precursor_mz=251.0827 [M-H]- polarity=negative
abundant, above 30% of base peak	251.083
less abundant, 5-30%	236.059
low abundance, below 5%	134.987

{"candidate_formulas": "C6H14FN6O2P (0.0 ppm), C15H12N2O2 (+0.4 ppm), C7H14ClFN6O (-0.7 ppm), C9H18Cl2N4 (-3.5 ppm); 11 CHNOPSFCl formulas within 5 ppm", "formula": "C15H12N2O2", "fragments": "236.059 C14H8N2O2-", "neutral_losses": "CH3 (a methyl radical) to 236.059", "rdbe": "11", "smiles": "COc1cccc(-c2nc(=O)c3ccccc3[nH]2)c1", "instrument": "Orbitrap ID-X", "collision_energy": "NCE 20%"}
